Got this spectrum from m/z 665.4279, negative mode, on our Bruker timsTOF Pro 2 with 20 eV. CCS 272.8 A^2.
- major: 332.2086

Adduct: [2M-H]-
Formula: C17H27N5O2
